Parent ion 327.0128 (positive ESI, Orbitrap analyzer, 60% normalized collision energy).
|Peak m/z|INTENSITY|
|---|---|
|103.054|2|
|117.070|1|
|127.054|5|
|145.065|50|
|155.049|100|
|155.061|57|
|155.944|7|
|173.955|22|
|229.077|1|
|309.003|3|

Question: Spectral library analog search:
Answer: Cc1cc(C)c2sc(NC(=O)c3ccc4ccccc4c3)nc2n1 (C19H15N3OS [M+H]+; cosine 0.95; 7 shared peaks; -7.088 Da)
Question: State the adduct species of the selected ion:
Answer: [M+H]+
Question: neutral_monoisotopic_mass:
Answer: 326.0055
Question: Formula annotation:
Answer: C16H11BrN2O
Question: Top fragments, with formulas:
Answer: 155.944 C5H3BrN+, 155.049 C11H7O+, 127.054 C10H7+
Question: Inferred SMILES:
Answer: O=C(Nc1ccc(Br)cn1)c1ccc2ccccc2c1
